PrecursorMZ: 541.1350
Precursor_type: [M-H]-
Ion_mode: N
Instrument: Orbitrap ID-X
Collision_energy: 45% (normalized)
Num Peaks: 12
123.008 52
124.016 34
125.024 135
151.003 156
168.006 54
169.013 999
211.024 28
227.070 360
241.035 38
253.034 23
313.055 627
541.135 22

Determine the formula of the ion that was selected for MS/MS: C27H25O12-
Proposed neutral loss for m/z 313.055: C14H12O3
Are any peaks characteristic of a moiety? 169.013 = gallate
State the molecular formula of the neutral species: C27H26O12
Annotation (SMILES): Oc1cc(O)cc(C=Cc2ccc(OC3OC(COC(=O)c4cc(O)c(O)c(O)c4)C(O)C(O)C3O)cc2)c1
Identity: Resveratrol 4'-(6-galloylglucoside)
Exam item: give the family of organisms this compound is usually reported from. Polygonaceae
